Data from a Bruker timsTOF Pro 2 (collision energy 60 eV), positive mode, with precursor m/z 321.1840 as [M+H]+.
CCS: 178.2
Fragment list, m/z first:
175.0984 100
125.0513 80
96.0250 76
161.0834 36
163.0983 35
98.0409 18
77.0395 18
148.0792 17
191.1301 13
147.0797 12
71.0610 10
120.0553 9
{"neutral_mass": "320.1761", "precursor_ion": "C15H22FN6O+", "fragments": "163.0983 C8H11N4+, 125.0513 C6H6FN2+, 120.0553 C6H6N3+, 98.0409 C5H5FN+, 96.0250 C5H3FN+", "formula": "C15H21FN6O", "rdbe": "8", "groups": "alcohol; aniline nitrogen; pyridine; aryl fluoride", "smiles": "CN(C)c1nnc(C2CC(O)C(CNc3ccc(F)cn3)C2)[nH]1", "name": "(1R,2R,4S)-4-[5-(dimethylamino)-4H-1,2,4-triazol-3-yl]-2-{[(5-fluoropyridin-2-yl)amino]methyl}cyclopentan-1-ol"}
